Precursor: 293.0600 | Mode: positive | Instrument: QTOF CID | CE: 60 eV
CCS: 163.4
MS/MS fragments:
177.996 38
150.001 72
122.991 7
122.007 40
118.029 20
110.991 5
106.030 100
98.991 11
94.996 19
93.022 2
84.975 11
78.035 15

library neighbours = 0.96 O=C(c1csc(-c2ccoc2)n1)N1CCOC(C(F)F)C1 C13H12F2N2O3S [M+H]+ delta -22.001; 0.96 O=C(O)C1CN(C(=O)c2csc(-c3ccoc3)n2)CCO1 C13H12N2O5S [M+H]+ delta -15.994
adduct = [M+H]+
formula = C13H12N2O4S
smiles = O=C(O)C1CCN(C(=O)c2csc(-c3ccoc3)n2)C1
